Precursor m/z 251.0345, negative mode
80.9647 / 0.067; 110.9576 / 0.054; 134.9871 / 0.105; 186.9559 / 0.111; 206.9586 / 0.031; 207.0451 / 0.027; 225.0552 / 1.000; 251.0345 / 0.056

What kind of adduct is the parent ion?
[M-H]-
Predicted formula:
C15H8O4
Which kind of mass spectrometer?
Orbitrap ID-X
Which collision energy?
20% (normalized)
